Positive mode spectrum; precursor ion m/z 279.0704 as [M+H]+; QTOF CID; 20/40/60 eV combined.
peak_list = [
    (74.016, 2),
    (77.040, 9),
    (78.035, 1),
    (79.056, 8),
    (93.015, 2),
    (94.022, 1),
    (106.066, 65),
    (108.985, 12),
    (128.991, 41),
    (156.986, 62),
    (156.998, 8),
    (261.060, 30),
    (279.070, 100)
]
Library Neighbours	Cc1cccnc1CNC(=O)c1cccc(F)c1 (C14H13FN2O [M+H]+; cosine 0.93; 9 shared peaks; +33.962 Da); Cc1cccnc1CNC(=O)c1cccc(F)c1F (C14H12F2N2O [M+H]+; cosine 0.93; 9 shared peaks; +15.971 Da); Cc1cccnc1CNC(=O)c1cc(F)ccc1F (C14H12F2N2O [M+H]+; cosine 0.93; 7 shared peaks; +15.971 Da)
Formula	C14H12ClFN2O
Precursor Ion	C14H13ClFN2O+
Fragments	261.060 C14H11ClFN2+; 156.986 C7H3ClFO+; 128.991 C6H3ClF+
Smiles	Cc1cccnc1CNC(=O)c1cc(Cl)ccc1F
Name	5-chloro-2-fluoro-N-[(3-methylpyridin-2-yl)methyl]benzamide
